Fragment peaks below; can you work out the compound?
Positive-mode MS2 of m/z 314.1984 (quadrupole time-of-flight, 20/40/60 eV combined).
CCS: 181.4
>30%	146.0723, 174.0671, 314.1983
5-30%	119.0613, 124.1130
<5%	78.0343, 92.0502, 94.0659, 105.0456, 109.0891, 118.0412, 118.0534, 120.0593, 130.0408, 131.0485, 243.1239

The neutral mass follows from [M+H]+ as 314.1984 - 1.0073 = 313.1911 Da.
10 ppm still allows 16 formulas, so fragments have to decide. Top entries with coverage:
C9H25ClFN9 +1.8 ppm, 52%
C17H23N5O +2.8 ppm, 100%
C12H23F4N5 +6.9 ppm, 68%
Most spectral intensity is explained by C17H23N5O; it sits at +2.8 ppm with RDBE 9.
Main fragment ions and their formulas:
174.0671 C9H8N3O+, loss of C8H16N2
146.0723 C8H8N3+, loss of C9H16N2O
124.1130 C8H14N+, loss of C9H10N4O
119.0613 C7H7N2+, loss of C10H17N3O
105.0456 C6H5N2+, loss of C11H19N3O
92.0502 C6H6N+, loss of C11H18N4O
78.0343 C5H4N+, loss of C12H20N4O
Final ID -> Cc1nn(C)c2ncc(C(=O)NC3CN(C4CC4)CC3C)cc12 | C17H23N5O
